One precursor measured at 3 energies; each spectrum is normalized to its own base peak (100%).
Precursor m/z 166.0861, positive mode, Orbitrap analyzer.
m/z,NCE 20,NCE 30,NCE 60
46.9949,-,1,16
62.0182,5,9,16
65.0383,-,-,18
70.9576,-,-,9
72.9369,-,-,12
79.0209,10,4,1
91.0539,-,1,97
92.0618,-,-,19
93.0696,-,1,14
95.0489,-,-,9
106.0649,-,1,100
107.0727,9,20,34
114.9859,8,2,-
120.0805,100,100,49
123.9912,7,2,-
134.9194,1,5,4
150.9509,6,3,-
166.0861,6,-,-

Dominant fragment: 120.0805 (C8H10N+) at low energy, 106.0649 (C7H8N+) at high energy.
1. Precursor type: [M+H]+
2. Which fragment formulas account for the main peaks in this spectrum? 120.0805 C8H10N+, 107.0727 C7H9N+, 106.0649 C7H8N+, 93.0696 C7H9+, 92.0618 C7H8+, 91.0539 C7H7+
3. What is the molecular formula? C9H11NO2
4. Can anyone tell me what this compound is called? p-Tolylamino-acetic acid
5. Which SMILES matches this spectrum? Cc1ccc(NCC(=O)O)cc1
